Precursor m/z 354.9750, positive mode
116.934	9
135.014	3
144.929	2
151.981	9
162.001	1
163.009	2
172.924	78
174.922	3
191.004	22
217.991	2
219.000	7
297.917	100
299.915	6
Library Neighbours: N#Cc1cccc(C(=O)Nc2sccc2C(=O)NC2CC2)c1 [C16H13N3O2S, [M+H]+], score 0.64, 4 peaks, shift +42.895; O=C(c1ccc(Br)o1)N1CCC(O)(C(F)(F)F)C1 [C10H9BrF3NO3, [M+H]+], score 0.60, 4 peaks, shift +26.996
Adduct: [M+H]+
Formula: C13H11BrN2O3S
Smiles: Brc1ccc(C(=O)Nc2sccc2C(=O)NC2CC2)o1
Instrument: Bruker timsTOF Pro 2
Collision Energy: stepped 20/40/60 eV
Ccs: 172.2
